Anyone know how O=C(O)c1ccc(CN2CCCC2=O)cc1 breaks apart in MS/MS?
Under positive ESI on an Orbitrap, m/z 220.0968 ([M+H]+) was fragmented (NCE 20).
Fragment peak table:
(98.0600 28) (135.0440 64) (202.0862 28) (220.0967 100)
